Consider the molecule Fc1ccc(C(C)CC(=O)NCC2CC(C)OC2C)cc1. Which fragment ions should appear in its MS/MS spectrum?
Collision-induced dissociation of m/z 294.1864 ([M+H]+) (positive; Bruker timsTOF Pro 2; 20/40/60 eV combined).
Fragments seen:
77.040=74
103.055=392
112.113=188
123.061=999
165.072=130
194.098=89
276.176=294
294.187=464
Ion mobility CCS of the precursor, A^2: 168.9
